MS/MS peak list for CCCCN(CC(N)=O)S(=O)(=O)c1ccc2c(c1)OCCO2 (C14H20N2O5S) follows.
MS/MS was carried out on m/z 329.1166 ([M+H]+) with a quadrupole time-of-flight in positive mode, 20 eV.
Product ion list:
TALL, over 30% at m/z 199.006 [C8H7O4S+],284.095 [C13H18NO4S+].
MEDIUM, 5 to 30% at m/z 135.045 [C8H7O2+],242.049 [C10H12NO4S+].
SHORT, up to 5% at m/z 151.040,329.117 [C14H21N2O5S+],86.098 [C5H12N+],163.051.
